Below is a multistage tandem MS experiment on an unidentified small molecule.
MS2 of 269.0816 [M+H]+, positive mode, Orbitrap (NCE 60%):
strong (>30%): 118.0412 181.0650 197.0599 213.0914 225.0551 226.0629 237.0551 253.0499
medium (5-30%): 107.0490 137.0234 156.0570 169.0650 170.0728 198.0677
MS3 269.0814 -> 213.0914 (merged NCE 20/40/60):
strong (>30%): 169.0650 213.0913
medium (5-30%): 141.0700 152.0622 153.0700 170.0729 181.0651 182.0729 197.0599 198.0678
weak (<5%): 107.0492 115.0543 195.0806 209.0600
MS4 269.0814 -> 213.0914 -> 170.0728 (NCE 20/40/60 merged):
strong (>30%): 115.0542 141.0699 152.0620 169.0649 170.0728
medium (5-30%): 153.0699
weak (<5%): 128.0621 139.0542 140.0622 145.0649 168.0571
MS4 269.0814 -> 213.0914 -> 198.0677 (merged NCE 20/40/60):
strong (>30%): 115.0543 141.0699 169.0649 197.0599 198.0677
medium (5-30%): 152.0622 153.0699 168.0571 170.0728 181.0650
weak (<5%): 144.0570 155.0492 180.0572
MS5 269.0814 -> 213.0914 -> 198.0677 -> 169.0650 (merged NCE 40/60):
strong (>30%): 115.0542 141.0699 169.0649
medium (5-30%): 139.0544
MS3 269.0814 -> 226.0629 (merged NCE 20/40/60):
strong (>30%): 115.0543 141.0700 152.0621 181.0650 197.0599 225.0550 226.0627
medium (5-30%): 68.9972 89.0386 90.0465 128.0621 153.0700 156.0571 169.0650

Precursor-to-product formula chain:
C16H13O4+ -(C2O2)-> C14H13O2+ -(C2H3O)-> C12H10O+
C16H13O4+ -(C2O2)-> C14H13O2+ -(CH3)-> C13H10O2+ -(CHO)-> C12H9O+
C16H13O4+ -(C2H3O)-> C14H10O3+
Elemental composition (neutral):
C16H12O4
NPClassifier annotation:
Shikimates and Phenylpropanoids / Isoflavonoids / Isoflavones
What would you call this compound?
formononetin
What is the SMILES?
COc1ccc(-c2coc3cc(O)ccc3c2=O)cc1
Known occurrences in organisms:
Trifolium pratense, Dalbergia odorifera and others
